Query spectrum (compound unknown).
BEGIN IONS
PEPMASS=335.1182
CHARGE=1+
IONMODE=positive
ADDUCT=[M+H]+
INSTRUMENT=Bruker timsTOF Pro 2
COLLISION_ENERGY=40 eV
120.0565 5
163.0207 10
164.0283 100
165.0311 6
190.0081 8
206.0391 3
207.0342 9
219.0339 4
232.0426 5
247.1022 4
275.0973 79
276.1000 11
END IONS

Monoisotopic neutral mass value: 334.1100. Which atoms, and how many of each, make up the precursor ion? C15H19N4O3S+. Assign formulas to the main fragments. 275.0973 C13H15N4OS+, 219.0339 C9H7N4OS+, 207.0342 C8H7N4OS+, 190.0081 C8H4N3OS+, 164.0283 C7H6N3S+. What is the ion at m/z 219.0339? C9H7N4OS+. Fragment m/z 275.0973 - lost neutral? C2H4O2. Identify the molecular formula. C15H18N4O3S. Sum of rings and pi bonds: 9. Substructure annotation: ester, amide, methoxy, thiazole, pyrimidine. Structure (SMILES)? CC(C)(C)C(NC(=O)c1cnc(-c2ncccn2)s1)C(=O)OC.
